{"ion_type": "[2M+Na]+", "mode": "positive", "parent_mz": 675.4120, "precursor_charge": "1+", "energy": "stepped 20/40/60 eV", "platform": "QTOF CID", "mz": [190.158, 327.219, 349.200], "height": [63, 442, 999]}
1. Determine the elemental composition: C19H26N4O
2. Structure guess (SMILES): Cc1cnn(C)c1NC(=O)N1CCC(C)(C)C(c2ccccc2)C1
3. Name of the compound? N-(1,4-dimethyl-1H-pyrazol-5-yl)-4,4-dimethyl-3-phenylpiperidine-1-carboxamide
